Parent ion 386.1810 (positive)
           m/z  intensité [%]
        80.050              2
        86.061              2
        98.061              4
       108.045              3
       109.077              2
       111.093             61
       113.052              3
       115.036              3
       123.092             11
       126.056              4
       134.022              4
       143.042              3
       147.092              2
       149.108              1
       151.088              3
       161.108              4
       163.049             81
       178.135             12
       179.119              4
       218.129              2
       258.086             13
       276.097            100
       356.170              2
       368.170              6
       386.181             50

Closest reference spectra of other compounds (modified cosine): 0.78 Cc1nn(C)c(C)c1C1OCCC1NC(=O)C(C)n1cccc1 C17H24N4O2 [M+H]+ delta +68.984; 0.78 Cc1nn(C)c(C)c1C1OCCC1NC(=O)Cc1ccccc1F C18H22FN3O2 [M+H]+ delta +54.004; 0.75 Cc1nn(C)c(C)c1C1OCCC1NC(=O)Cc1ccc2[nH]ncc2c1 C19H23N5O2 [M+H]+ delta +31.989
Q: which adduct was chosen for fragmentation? [M+H]+
Which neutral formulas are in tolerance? C17H22F3N5O2 (+3.0 ppm), C16H33Cl2N3OS (+4.1 ppm), C12H23ClF3N9 (+5.2 ppm), C14H29ClFN5O2S (+5.9 ppm), C23H20FN5 (+9.0 ppm); 75 CHNOPSFCl formulas within 10 ppm
Neutral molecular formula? C17H22F3N5O2
How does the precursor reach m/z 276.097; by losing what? C6H10N2
Molecular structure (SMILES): Cc1nn(C)c(C)c1C1OCCC1NC(=O)Cn1nc(C(F)(F)F)cc1C
MS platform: Bruker timsTOF Pro 2
Which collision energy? stepped 20/40/60 eV
CCS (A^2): 176.6
